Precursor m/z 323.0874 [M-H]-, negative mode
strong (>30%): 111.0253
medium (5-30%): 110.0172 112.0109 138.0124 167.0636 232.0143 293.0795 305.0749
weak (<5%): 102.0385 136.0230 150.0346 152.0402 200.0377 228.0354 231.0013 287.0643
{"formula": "C15H17FN2O3S", "smiles": "CC(C)c1nc(C(CO)NC(=O)c2ccc(O)c(F)c2)cs1", "instrument": "Bruker timsTOF Pro 2", "collision_energy": "40 eV", "ccs": "194.0"}
